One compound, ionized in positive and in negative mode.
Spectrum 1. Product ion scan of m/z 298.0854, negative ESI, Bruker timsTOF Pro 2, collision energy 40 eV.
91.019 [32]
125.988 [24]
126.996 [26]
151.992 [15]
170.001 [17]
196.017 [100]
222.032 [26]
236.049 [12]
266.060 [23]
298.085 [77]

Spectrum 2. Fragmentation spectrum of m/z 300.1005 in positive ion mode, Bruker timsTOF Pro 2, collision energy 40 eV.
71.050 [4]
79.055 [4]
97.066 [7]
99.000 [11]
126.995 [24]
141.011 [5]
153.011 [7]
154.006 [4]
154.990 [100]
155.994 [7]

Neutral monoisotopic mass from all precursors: 299.0927 from 298.0854 as [M-H]-, 299.0932 from 300.1005 as [M+H]+.
formula: C14H18ClNO4
fragments: from the [M+H]+ precursor, 154.990 C7H4ClO2+, 141.011 C7H6ClO+, 126.995 C6H4ClO+, 99.000 C5H4Cl+, 97.066 C6H9O+
smiles: COCC(NC(=O)c1ccc(Cl)c(O)c1)C1CCCO1
